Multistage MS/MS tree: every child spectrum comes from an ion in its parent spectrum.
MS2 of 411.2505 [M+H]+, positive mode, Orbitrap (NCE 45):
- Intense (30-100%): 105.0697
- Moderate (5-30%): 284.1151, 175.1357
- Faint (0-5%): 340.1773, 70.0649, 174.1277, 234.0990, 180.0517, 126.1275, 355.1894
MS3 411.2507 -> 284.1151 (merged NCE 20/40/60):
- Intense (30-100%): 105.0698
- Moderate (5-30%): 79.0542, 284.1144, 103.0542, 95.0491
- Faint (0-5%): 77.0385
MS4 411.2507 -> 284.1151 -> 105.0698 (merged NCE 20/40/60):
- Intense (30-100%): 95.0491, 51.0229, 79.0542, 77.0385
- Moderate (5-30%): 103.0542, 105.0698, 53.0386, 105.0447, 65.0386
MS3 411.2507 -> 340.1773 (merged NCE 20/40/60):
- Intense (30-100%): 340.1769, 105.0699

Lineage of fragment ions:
C22H31N6O2+ -(C8H17N)-> C14H14N5O2+ -(C6H5N5O2)-> C8H9+
C22H31N6O2+ -(C4H9N)-> C18H22N5O2+
- Give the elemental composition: C22H30N6O2
- Best-matching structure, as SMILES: CCCCOc1nc(N)c2c(n1)N(Cc1cccc(CN3CCCC3)c1)CC(=O)N2
- Proper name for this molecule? Vesatolimod
